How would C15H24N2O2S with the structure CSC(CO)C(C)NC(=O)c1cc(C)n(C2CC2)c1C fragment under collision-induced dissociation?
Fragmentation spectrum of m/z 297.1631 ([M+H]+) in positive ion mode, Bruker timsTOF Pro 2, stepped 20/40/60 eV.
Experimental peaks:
[77.0392, 5][C6H5+]  [91.0547, 4][C7H7+]  [93.0573, 3][C6H7N+]  [118.0702, 2][C5H12NS+]  [119.0736, 3][C8H9N+]  [120.0451, 7][C7H6NO+]  [121.0530, 7][C7H7NO+]  [122.0610, 3][C7H8NO+]  [134.0982, 3]  [162.0926, 100][C10H12NO+]  [279.1512, 2][C15H23N2OS+]
